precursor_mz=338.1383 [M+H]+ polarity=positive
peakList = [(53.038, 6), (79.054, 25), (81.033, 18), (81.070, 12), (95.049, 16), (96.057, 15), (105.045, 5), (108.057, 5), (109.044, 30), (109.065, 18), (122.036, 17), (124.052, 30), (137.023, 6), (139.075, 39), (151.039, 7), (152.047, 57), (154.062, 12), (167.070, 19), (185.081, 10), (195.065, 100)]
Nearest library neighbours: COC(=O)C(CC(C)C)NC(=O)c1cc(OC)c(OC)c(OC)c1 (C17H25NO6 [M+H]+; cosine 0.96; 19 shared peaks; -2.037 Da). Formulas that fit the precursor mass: C8H19F4N7OS (+0.7 ppm), C20H19NO4 (-1.1 ppm), C12H21ClFN5O3 (-2.0 ppm), C13H16FN7O3 (+3.4 ppm), C11H18F3N7S (+4.1 ppm); 30 CHNOPSFCl formulas within 5 ppm. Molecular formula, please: C20H19NO4. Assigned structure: COc1cc(C(=O)Nc2ccc3ccccc3c2)cc(OC)c1OC. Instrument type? Orbitrap ID-X. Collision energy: NCE 60.
